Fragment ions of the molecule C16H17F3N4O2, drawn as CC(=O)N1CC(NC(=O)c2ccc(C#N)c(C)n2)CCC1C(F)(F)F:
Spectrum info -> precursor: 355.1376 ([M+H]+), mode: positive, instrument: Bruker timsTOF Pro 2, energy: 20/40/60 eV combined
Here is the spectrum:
MZ | rel_int | label
313.1279 | 100 | C14H16F3N4O+
152.0688 | 78 | C6H9F3N+
117.0453 | 14 | C7H5N2+
355.1381 | 14 | C16H18F3N4O2+
162.0668 | 9 | 
145.0403 | 7 | 
132.0625 | 5 | C6H8F2N+
98.0217 | 4 | C2H3F3N+
124.0375 | 3 | C4H5F3N+
85.0458 | 3 | 
296.1033 | 3 | C14H13F3N3O+
105.0516 | 2 | C5H7F2+
Collision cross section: 180.7
